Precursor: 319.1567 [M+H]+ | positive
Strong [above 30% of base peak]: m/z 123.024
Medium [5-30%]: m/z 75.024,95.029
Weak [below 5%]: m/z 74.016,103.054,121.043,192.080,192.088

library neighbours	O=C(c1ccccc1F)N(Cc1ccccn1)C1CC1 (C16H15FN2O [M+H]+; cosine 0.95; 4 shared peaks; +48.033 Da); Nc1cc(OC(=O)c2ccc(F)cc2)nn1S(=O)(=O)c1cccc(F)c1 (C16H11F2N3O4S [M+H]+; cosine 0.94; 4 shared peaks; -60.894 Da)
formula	C16H19FN4O2
fragments	123.024 C7H4FO+, 95.029 C6H4F+
rdbe	9
groups	amide; tertiary amine; benzene ring; piperazine; aryl fluoride
smiles	c1(F)ccccc1C(=O)N1CCN(C(C)c2nc(C)no2)CC1
instrument	Bruker timsTOF Pro 2
collision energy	60 eV
ccs	175.1
